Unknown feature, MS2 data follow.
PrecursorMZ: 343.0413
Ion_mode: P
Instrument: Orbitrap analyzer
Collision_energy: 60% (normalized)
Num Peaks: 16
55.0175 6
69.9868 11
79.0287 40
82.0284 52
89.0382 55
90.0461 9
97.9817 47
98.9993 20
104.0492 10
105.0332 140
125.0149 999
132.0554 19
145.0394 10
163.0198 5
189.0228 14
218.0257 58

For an [M+H]+ ion, the uncharged species has mass 343.0413 - 1.0073 = 342.0340 Da.
Entry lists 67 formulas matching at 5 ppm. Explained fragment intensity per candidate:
C15H11N4O2PS 0.0 ppm, 100%
C16H11ClN4OS -0.5 ppm, 100%
C14H7FN6O2S +1.5 ppm, 100%
Both C16H11ClN4OS and C15H11N4O2PS account for the product ions equally. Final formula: C16H11ClN4OS (-0.5 ppm, RDBE 13).
Fragment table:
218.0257 C9H6N4OS+, loss of C7H6Cl
125.0149 C7H6Cl+, loss of C9H6N4OS; chlorobenzyl
89.0382 C7H5+, loss of C9H7ClN4OS
Substructure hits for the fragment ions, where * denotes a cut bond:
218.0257 *Sc1nnc2ccc(-c3ccco3)nn12
125.0149 *Cc1cccc(Cl)c1
89.0382 *Cc1cccc(*)c1
Output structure Clc1cccc(CSc2nnc3ccc(-c4ccco4)nn23)c1, formula C16H11ClN4OS.
